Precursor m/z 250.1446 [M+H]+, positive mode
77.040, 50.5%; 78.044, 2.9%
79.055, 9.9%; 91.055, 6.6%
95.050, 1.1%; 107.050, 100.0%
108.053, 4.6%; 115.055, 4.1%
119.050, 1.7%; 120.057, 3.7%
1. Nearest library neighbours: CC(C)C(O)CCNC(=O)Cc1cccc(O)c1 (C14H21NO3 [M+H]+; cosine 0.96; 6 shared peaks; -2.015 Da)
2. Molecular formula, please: C14H19NO3
3. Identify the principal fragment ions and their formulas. 115.055 C9H7+, 107.050 C7H7O+, 91.055 C7H7+, 79.055 C6H7+, 77.040 C6H5+
4. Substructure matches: amide; phenol; benzene ring
5. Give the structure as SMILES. CC(Cc1ccc(O)cc1)NC(=O)C1CCOC1
6. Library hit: N-[1-(4-hydroxyphenyl)propan-2-yl]oxolane-3-carboxamide
7. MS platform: Bruker timsTOF Pro 2
8. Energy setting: 60 eV
9. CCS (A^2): 156.2
